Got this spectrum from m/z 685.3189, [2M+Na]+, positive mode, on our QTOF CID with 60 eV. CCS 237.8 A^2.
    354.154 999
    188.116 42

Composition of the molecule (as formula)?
C16H21N5O3
Q: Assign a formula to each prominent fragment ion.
354.154 C16H21N5NaO3+, 188.116 C9H15N3Na+
Identify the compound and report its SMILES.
Cn1c(=O)ccn(CC(=O)N2CCCCC2Cn2cccn2)c1=O
